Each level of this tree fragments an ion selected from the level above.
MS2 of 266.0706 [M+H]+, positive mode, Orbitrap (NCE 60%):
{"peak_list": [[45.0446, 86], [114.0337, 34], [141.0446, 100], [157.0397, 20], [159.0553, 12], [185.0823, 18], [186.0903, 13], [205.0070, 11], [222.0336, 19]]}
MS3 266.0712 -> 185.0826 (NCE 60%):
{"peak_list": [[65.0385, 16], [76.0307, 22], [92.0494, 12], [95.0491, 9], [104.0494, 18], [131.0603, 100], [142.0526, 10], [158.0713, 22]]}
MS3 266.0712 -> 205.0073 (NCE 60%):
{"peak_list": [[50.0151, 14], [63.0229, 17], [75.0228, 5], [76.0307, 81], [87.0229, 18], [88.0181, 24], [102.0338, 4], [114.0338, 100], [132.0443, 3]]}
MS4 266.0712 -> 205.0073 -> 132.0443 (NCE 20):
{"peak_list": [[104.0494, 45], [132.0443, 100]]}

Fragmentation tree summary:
C10H12N5O2S+ -(H3NO2S)-> C10H9N4+
C10H12N5O2S+ -(CH7N3)-> C9H5N2O2S+
1. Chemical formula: C10H11N5O2S
2. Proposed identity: 4-[(6-AMINO-4-PYRIMIDINYL)AMINO]BENZENESULFONAMIDE
3. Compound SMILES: NS(=O)(=O)c1ccc(Nc2cc(N)ncn2)cc1
